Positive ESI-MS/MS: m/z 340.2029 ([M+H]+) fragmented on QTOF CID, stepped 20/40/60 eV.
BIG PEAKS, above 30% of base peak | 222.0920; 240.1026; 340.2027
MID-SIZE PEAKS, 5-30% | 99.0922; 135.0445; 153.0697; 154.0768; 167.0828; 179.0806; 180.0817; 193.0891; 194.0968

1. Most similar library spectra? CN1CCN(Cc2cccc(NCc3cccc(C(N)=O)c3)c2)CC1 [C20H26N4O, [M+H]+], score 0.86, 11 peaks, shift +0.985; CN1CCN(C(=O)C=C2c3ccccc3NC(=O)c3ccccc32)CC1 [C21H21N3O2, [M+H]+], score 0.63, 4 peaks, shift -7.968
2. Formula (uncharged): C20H25N3O2
3. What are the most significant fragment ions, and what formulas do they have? 240.1026 C15H14NO2+; 222.0920 C15H12NO+; 194.0968 C14H12N+; 193.0891 C14H11N+; 180.0817 C13H10N+; 135.0445 C8H7O2+; 99.0922 C5H11N2+
4. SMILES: CN1CCN(Cc2cccc(NCc3cccc(C(=O)O)c3)c2)CC1
